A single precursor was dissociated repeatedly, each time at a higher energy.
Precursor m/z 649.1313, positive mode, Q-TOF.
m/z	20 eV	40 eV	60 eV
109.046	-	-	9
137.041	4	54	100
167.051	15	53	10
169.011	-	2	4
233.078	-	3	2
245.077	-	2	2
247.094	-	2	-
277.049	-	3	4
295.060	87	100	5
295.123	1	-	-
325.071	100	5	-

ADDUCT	[2M+H]+
FORMULA	C16H14F2O3S
SMILES	c1ccc(F)cc1CS(=O)Cc1cc(F)cc2c1OCOC2
NAME	6-fluoro-8-{[(3-fluorophenyl)methanesulfinyl]methyl}-2,4-dihydro-1,3-benzodioxine
